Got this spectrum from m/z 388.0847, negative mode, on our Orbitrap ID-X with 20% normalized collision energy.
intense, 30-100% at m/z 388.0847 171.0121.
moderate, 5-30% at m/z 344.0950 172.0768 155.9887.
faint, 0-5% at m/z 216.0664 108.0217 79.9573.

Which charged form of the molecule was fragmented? [M-H]-. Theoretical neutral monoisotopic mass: 389.0933. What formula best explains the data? C19H19NO6S. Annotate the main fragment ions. 344.0950 C18H18NO4S-; 172.0768 C11H10NO-; 171.0121 C7H7O3S-; 155.9887 C6H4O3S-. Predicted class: Indoles and derivatives / Indolyl carboxylic acids and derivatives. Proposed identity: Indeglitazar. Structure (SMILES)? COc1ccc(S(=O)(=O)n2cc(CCC(=O)O)c3cc(OC)ccc32)cc1.
